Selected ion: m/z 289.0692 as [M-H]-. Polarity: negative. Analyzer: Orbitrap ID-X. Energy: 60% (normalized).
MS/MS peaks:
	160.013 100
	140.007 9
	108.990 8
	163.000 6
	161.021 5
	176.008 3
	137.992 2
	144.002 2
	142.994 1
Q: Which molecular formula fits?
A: C13H13F3O4
Q: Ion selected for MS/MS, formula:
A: C13H12F3O4-
Q: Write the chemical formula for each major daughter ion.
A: 176.008 C10H2F2O-, 163.000 C9HF2O-
Q: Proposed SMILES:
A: O=C(O)c1ccc(OC2CCOCC2)c(C(F)(F)F)c1
